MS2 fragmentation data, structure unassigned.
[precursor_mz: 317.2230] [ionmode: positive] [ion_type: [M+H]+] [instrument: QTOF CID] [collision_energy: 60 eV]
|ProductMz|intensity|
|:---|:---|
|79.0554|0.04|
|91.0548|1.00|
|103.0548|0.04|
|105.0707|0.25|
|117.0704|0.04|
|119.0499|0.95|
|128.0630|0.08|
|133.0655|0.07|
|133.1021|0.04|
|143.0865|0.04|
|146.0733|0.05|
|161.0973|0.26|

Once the [M+H]+ adduct is accounted for, M = 317.2230 - 1.0073 = 316.2157 Da.
The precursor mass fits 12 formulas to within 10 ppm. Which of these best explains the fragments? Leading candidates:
C12H28N8S -0.1 ppm, 45%
C19H28N2O2 +2.0 ppm, 99%
C12H25FN8O +6.9 ppm, 50%
C14H26F2N6 -9.4 ppm, 48%
C17H27F3N2 +9.8 ppm, 45%
Most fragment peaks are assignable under C19H28N2O2, so it is kept (+2.0 ppm, RDBE 7).
Interpreting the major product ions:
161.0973 C11H13O+, loss of C8H16N2O
146.0733 C10H10O+, loss of C9H19N2O
133.0655 C9H9O+, loss of C10H20N2O
128.0630 C10H8+, loss of C9H21N2O2
119.0499 C8H7O+, loss of C11H22N2O
105.0707 C8H9+, loss of C11H20N2O2
91.0548 C7H7+, loss of C12H22N2O2; benzyl/tropylium
Substructures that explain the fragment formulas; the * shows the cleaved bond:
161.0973 *Cc1cccc2c1OC(C)(C)C2
146.0733 *c1cccc2c1OC(C)(C)C2
Confirmed: CC(=O)NCC1CCN(Cc2cccc3c2OC(C)(C)C3)CC1 (C19H28N2O2).
